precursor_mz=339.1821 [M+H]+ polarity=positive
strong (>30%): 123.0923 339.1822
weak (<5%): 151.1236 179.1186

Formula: C19H22N4O2
Fragments: 151.1236 C9H15N2+, 123.0923 C7H11N2+
Smiles: c1(-c2ccc3c(c2)CCO3)noc(C(C)Cc2c(C)nn(C)c2C)n1
Name: 3-(2,3-dihydro-1-benzofuran-5-yl)-5-[1-(1,3,5-trimethyl-1H-pyrazol-4-yl)propan-2-yl]-1,2,4-oxadiazole
Instrument: Bruker timsTOF Pro 2
Collision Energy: 20 eV
Ccs: 184.8
